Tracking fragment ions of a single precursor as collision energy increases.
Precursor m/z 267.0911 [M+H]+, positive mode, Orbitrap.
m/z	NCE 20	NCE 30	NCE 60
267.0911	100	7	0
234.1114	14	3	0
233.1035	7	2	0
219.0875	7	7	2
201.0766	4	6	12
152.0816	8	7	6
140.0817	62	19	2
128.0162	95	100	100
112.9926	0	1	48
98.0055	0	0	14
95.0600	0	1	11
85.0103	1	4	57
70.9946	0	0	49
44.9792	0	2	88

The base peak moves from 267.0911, C11H15N4O2S+, at the lowest energy to 128.0162, C5H6NOS+, at the highest.
fragments: 140.0817 C6H10N3O+; 128.0162 C5H6NOS+; 98.0055 C4H4NS+; 95.0600 C5H7N2+
formula: C11H14N4O2S
name: (2-{[(3-methoxy-1,2-thiazol-5-yl)methyl](methyl)amino}pyrimidin-4-yl)methanol
smiles: COc1cc(CN(C)c2nccc(CO)n2)sn1
